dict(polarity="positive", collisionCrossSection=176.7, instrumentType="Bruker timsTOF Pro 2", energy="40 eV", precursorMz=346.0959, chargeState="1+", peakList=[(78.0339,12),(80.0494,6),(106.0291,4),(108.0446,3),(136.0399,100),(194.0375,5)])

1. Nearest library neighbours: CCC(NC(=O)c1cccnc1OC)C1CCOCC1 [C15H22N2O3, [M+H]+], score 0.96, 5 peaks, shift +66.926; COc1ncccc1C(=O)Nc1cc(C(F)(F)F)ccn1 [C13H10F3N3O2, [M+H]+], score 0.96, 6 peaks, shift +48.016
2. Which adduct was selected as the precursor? [M+H]+
3. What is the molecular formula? C17H16ClN3O3
4. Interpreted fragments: 194.0375 C10H9ClNO+, 136.0399 C7H6NO2+, 108.0446 C6H6NO+, 106.0291 C6H4NO+, 80.0494 C5H6N+, 78.0339 C5H4N+
5. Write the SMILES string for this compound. COc1ncccc1C(=O)NC1CCN(c2ccccc2Cl)C1=O
